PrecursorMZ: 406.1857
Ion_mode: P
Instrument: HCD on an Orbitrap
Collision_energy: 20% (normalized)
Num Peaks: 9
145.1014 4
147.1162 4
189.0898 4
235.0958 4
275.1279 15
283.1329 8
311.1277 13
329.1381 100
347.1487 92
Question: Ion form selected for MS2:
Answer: [M+NH4]+
Question: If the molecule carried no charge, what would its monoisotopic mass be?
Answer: 388.1522
Question: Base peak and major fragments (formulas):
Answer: 347.1487 C19H23O6+; 329.1381 C19H21O5+; 311.1277 C19H19O4+; 283.1329 C18H19O3+; 275.1279 C16H19O4+; 235.0958 C13H15O4+; 147.1162 C11H15+; 145.1014 C11H13+
Question: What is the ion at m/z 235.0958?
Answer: C13H15O4+
Question: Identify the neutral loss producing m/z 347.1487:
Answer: C2H5NO
Question: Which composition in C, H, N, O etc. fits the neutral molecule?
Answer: C21H24O7
Question: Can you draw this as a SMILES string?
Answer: CC(=O)OC1CC2C(=O)OC(c3ccoc3)CC2(C)C2CC3CC(C(=O)O3)C12
Question: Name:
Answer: 8-epidiosbulbin E acetate
Question: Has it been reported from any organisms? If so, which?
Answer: Dioscorea bulbifera
